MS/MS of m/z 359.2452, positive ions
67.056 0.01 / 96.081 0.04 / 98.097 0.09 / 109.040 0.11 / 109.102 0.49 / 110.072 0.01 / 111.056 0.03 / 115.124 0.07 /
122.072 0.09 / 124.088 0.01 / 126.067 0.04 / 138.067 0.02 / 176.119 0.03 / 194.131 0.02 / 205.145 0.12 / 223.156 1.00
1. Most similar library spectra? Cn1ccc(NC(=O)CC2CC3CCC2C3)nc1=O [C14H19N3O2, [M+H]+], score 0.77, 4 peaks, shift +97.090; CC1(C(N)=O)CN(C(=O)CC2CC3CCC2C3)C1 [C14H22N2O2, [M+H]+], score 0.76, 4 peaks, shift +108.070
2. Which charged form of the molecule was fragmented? [M+H]+
3. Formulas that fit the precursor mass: C20H30N4O2 (+2.9 ppm), C14H32F2N4O4 (-3.5 ppm), C20H38OS2 (+4.2 ppm), C17H34ClF3N2 (+4.6 ppm), C19H34O6 (+6.7 ppm); 22 CHNOPSFCl formulas within 10 ppm
4. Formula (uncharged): C20H30N4O2
5. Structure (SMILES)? C1(C(=O)N2CC(C)C(CNC(=O)c3n[nH]cc3C)C2)CC2CCC1CC2
6. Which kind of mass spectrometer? Bruker timsTOF Pro 2
7. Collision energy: 40 eV
8. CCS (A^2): 191.8
